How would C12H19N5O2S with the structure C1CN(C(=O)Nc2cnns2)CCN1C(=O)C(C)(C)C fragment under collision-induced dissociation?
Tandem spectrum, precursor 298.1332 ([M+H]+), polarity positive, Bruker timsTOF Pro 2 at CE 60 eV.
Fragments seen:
+++ (over 30%) | 127.9920 [C3H2N3OS+]
++ (5 to 30%) | 71.9915, 85.0771 [C4H9N2+], 85.9703, 87.0925 [C4H11N2+], 113.0712 [C5H9N2O+]
CCS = 166.9
